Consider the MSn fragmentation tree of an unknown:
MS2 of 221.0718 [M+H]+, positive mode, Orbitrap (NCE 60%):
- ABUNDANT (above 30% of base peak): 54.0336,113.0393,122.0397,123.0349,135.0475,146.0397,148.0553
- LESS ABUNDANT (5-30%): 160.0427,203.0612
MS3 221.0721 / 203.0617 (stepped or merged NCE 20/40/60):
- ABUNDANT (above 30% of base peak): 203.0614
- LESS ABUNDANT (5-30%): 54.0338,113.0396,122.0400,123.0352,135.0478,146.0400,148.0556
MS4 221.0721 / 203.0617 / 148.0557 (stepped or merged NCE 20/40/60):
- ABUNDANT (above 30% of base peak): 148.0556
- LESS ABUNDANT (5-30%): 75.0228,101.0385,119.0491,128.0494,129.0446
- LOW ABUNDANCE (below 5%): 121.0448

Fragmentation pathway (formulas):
C11H10FN2O2+, minus H2O gives C11H8FN2O+, minus C2HNO gives C9H7FN+
- Molecular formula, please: C11H9FN2O2
- Molecular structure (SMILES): O=C(O)c1nn(-c2ccc(F)cc2)cc1C
